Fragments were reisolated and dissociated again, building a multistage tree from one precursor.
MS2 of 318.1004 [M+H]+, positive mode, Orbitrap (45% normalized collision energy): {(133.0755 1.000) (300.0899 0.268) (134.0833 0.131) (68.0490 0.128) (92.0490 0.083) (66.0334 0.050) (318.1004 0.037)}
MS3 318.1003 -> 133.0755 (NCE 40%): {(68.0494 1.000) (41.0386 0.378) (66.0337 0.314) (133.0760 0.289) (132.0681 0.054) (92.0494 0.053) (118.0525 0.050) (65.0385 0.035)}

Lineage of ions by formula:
C16H17ClN3O2+ -(C8H8ClNO2)-> C8H9N2+
Determine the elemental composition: C16H16ClN3O2
Name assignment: N-(3-Chloro-4-methoxyphenyl)-2-cyclopropyl-6-methylpyrimidine-4-carboxamide
Report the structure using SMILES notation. COc1ccc(NC(=O)c2cc(C)nc(C3CC3)n2)cc1Cl
